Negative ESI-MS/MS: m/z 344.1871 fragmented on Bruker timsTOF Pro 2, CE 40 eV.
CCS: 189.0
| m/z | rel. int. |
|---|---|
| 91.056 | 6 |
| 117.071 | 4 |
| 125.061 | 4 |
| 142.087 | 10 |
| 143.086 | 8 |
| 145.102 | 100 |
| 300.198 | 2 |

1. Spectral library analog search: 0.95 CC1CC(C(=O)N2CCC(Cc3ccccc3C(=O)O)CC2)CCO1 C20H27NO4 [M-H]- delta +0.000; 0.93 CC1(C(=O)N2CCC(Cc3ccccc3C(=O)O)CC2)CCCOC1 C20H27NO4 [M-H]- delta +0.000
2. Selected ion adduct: [M-H]-
3. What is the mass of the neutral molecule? 345.1940
4. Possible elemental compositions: C20H27NO4 (+1.1 ppm), C15H30F3NO2S (-1.6 ppm), C21H23N5 (-2.8 ppm), C14H29F2NO6 (-5.6 ppm), C15H25F2N5O2 (-9.4 ppm); 28 CHNOPSFCl formulas within 10 ppm
5. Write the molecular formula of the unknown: C20H27NO4
6. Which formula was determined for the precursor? C20H26NO4-
7. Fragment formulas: 145.102 C11H13-; 143.086 C11H11-; 142.087 C7H12NO2-; 117.071 C9H9-; 91.056 C7H7-
8. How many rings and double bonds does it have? 8
9. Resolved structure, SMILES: O=C(O)c1ccccc1CC1CCN(C(=O)CCC2CCOC2)CC1
10. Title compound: 2-({1-[3-(oxolan-3-yl)propanoyl]piperidin-4-yl}methyl)benzoic acid
